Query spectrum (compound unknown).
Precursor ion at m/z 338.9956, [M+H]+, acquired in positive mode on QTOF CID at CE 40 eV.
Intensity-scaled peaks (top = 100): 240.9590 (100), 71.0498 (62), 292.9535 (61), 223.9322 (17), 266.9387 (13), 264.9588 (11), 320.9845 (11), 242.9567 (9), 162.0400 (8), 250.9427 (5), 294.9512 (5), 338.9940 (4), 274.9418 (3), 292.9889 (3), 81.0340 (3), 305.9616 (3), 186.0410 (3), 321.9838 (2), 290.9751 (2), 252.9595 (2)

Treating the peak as [M+H]+ leaves a neutral of 338.9956 - 1.0073 = 337.9883 Da.
The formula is C11H10BrF3N2O2 (+1.6 ppm, RDBE 6).
Consistent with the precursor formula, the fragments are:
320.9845 C11H9BrF3N2O+, loss of water (H2O)
292.9535 C9H5BrF3N2O+, loss of C2H6O
266.9387 C7H3BrF3N2O+, loss of C4H8O
264.9588 C8H5BrF3N2+, loss of C3H6O2
250.9427 C7H3BrF3N2+, loss of C4H8O2
240.9590 C6H5BrF3N2+, loss of C5H6O2
223.9322 C6H2BrF3N+, loss of C5H9NO2
162.0400 C6H5F3N2+, loss of C5H6BrO2
71.0498 C4H7O+, loss of C7H4BrF3N2O
The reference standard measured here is (2R)-N-[5-bromo-4-(trifluoromethyl)pyridin-2-yl]oxolane-2-carboxamide, C11H10BrF3N2O2, N(C(=O)C1CCCO1)c1cc(C(F)(F)F)c(Br)cn1.
